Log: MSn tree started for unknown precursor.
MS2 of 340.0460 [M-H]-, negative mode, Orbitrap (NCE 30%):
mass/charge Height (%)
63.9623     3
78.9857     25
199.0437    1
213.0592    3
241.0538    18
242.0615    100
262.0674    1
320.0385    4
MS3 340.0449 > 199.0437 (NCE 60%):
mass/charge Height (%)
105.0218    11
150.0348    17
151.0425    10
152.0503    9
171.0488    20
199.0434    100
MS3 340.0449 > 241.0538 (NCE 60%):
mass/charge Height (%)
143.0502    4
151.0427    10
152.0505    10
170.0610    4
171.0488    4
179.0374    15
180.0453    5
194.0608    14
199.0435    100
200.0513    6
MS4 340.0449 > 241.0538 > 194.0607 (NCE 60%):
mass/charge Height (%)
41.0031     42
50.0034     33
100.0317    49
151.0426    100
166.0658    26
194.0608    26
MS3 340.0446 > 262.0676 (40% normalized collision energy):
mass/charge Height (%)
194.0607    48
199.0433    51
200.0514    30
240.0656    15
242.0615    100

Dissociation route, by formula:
C15H12F2NO4S- -(CH4FO2S)-> C14H8FNO2- -(CFO)-> C13H8NO-
C15H12F2NO4S- -(CH2O2S)-> C14H10F2NO2-
Formula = C15H13F2NO4S
Class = Benzene and substituted derivatives / Diphenylethers
Smiles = CC(=O)c1ccc(NS(C)(=O)=O)c(Oc2ccc(F)cc2F)c1
